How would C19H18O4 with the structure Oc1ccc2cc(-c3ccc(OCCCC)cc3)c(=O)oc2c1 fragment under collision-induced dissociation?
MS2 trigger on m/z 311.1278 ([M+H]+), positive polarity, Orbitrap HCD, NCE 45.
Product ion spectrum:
57.0699 50
133.0285 43
149.0234 26
153.0700 23
165.0700 48
171.0806 25
181.0649 49
199.0755 999
227.0703 136
237.0549 24
255.0654 472
